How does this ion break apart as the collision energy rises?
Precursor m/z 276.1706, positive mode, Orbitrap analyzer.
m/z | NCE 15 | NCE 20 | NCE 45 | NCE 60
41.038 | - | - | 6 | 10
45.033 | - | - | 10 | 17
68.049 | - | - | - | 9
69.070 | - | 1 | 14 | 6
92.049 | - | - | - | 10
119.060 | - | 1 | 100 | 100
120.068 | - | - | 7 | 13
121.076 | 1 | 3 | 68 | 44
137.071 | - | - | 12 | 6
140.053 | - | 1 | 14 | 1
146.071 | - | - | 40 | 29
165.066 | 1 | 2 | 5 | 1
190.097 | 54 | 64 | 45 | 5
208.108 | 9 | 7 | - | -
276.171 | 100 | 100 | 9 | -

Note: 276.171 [C15H22N3O2+] is the top peak at low CE, replaced by 119.060 [C7H7N2+] once the energy is high.
ADDUCT: [M+H]+
FRAGMENTS: 190.097 C10H12N3O+; 146.071 C8H8N3+; 121.076 C7H9N2+; 120.068 C7H8N2+; 119.060 C7H7N2+; 92.049 C6H6N+; 69.070 C5H9+; 45.033 C2H5O+
FORMULA: C15H21N3O2
SMILES: CCC1(C)COCCN1C(=O)c1ccnc(C2CC2)n1
NAME: 4-(2-cyclopropylpyrimidine-4-carbonyl)-3-ethyl-3-methylmorpholine
